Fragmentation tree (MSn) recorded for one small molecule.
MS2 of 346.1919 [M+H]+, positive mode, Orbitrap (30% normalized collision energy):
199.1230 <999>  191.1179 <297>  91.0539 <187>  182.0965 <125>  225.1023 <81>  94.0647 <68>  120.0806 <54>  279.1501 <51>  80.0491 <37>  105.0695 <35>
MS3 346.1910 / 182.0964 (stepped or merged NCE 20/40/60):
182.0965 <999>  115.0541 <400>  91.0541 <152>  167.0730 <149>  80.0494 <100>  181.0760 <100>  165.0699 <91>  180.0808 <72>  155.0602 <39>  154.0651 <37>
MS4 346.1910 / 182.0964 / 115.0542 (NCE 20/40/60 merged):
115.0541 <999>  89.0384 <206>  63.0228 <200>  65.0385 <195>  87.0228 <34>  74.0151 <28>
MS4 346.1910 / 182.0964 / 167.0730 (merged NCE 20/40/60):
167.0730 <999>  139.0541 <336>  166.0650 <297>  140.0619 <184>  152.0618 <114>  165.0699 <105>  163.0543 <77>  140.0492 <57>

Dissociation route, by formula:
C22H24N3O+, minus C9H12N2O gives C13H12N+, minus C4H5N gives C9H7+
C22H24N3O+, minus C9H12N2O gives C13H12N+, minus CH3 gives C12H9N+
formula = C22H23N3O
smiles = C1(c2ccccc2)c2cccn2CCN1C(=O)Nc1ccc(C)c(C)c1
